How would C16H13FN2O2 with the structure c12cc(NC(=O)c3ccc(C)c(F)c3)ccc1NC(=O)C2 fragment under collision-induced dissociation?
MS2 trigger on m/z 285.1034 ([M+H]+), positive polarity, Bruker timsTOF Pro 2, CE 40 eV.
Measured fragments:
137.040  100
109.045  57
147.056  16
83.029  6
119.061  5
174.055  4
146.061  2
CCS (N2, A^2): 169.2
